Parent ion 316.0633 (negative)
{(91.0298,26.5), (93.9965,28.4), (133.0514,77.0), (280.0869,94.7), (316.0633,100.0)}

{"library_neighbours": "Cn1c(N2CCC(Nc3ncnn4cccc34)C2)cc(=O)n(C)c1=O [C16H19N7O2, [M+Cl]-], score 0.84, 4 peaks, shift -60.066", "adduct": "[M+Cl]-", "candidate_formulas": "C9H17FN3O4P (-0.6 ppm), C11H15N5O2S (-2.7 ppm), C11H21ClNO3P (-3.1 ppm), C12H21Cl2NO2 (-3.7 ppm), C19H11N3 (-5.0 ppm); 13 CHNOPSFCl formulas within 5 ppm", "formula": "C11H15N5O2S", "groups": "sulfonamide; pyrimidine", "smiles": "CS(=O)(=O)NC1CC(Nc2ncnc3[nH]ccc23)C1", "instrument": "Orbitrap ID-X", "collision_energy": "stepped or merged NCE 15/20/60"}
